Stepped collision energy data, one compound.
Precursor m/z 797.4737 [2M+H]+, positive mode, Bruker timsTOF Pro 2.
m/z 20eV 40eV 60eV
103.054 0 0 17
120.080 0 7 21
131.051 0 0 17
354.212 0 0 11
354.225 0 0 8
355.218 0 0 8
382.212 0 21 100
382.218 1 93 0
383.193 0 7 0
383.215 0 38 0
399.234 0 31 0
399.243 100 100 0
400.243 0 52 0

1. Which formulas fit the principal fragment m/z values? 382.212 C22H28N3O3+; 131.051 C9H7O+; 120.080 C8H10N+; 103.054 C8H7+
2. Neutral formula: C22H30N4O3
3. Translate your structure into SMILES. C1(c2noc(CC3CCN(C(=O)C(C)(N)c4ccccc4)CC3)n2)CCOCC1
